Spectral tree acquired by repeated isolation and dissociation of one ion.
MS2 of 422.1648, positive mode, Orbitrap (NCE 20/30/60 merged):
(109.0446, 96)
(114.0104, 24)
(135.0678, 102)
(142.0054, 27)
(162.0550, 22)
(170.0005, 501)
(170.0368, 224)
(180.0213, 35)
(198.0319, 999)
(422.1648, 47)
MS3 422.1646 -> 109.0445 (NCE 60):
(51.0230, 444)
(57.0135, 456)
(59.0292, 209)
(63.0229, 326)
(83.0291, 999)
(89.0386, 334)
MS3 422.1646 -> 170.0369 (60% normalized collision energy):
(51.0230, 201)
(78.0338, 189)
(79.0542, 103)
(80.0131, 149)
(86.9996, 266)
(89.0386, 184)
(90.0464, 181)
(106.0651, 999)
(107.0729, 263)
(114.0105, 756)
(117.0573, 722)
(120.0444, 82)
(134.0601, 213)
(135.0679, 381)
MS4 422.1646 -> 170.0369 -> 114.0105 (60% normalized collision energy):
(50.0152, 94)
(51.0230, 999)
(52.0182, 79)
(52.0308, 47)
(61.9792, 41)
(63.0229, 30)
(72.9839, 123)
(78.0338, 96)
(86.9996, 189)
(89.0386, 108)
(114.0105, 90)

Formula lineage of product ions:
C21H26ClFN3O3+ -(C14H20ClN3O3)-> C7H6F+
C21H26ClFN3O3+ -(C13H17FN2O2)-> C8H9ClNO+ -(C3H4O)-> C5H5ClN+
1. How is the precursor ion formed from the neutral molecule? [M+H]+
2. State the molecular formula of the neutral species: C21H25ClFN3O3
3. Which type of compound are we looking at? Phenol ethers / Aminophenyl ethers
4. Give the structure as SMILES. CCOc1cc(N)c(Cl)cc1C(=O)NCC1CN(Cc2ccc(F)cc2)CCO1
5. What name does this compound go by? Mosapride
